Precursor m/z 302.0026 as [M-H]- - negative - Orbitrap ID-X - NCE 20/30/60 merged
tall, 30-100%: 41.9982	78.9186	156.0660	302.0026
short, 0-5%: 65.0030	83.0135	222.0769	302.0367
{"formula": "C11H14BrNO4", "smiles": "O=C(NCC1(O)CCOCC1)c1ccc(Br)o1"}
